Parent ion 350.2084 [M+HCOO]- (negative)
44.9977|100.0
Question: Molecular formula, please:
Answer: C17H27N3O2
Question: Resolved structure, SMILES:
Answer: O=C(NCC1=CCCCC1)NC1CCN(C(=O)C2CC2)CC1
Question: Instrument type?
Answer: Orbitrap ID-X
Question: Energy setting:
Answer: NCE 60%
